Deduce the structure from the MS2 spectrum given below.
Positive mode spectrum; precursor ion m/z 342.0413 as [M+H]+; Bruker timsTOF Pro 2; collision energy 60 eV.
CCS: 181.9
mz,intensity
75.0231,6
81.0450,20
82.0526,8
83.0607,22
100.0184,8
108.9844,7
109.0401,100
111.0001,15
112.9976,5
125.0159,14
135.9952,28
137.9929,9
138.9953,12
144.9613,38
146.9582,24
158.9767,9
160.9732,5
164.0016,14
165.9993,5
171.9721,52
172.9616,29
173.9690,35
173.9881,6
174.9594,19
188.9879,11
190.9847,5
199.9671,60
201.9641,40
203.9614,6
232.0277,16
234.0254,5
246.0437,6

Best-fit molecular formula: C14H13Cl2N3O3. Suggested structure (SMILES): COC(=O)C(NC(=O)c1ccnn1C)c1ccc(Cl)cc1Cl.
